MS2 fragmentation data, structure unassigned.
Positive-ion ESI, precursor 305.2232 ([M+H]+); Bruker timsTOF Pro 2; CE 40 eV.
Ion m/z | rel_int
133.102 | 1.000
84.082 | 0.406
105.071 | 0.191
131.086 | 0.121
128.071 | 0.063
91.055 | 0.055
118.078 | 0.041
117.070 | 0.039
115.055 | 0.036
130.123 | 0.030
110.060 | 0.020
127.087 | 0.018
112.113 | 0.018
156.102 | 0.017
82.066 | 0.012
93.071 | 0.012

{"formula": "C18H28N2O2", "name": "N-[1-(3,5-dimethylphenyl)ethyl]-4-ethoxypiperidine-1-carboxamide", "smiles": "CCOC1CCN(C(=O)NC(C)c2cc(C)cc(C)c2)CC1"}
